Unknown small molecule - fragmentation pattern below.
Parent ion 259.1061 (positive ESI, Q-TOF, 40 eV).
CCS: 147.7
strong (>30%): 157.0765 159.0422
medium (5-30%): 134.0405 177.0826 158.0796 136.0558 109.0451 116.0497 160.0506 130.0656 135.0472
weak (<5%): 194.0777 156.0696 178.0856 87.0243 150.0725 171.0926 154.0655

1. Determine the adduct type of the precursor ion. [M+H]+
2. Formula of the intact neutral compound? C12H13F3N2O
3. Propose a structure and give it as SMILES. C1(N)CC(=O)N(Cc2ccccc2C(F)(F)F)C1
